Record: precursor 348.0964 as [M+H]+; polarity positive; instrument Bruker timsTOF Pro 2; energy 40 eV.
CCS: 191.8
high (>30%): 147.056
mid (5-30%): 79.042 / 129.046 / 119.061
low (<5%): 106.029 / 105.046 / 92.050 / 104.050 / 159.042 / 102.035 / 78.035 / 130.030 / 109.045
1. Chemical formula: C17H12F3N3O2
2. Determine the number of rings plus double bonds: 12
3. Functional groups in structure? amide, benzene ring, pyridine, trifluoromethyl
4. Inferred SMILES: O=C(NC(c1ccccc1)C(F)(F)F)c1cc(-c2cccnc2)on1
5. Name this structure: 5-(pyridin-3-yl)-N-(2,2,2-trifluoro-1-phenylethyl)-1,2-oxazole-3-carboxamide
